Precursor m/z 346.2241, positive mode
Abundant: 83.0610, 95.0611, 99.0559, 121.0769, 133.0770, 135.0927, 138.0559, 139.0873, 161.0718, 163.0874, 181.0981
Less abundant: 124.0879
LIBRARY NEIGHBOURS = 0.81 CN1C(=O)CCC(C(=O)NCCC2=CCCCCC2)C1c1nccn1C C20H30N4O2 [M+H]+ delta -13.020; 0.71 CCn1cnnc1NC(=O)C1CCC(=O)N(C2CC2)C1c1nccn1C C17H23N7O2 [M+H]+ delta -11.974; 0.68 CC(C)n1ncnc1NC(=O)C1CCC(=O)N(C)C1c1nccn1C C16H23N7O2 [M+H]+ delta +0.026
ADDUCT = [M+H]+
NEUTRAL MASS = 345.2165
FORMULA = C18H27N5O2
PRECURSOR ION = C18H28N5O2+
FRAGMENTS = 139.0873 C7H11N2O+, 135.0927 C8H11N2+, 133.0770 C8H9N2+, 121.0769 C7H9N2+, 99.0559 C4H7N2O+
SMILES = CN1C(=O)CCC(C(=O)NCCN2CC=CCC2)C1c1nccn1C
INSTRUMENT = Bruker timsTOF Pro 2
COLLISION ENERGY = 60 eV
CCS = 179.2
